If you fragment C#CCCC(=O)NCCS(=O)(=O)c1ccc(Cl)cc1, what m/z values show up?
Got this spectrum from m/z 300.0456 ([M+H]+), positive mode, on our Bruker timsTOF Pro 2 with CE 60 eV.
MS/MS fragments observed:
abundant [30-100%]: 111.000 [C6H4Cl+] 75.023 [C6H3+]
less abundant [5-30%]: 124.076 [C7H10NO+] 96.044 [C5H6NO+] 82.065 [C5H8N+] 74.015 [C6H2+] 68.013 [C3H2NO+]
low abundance [0-5%]: 139.006 97.052 [C5H7NO+] 96.081 [C6H10N+] 81.034 [C5H5O+]
Collision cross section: 166.3
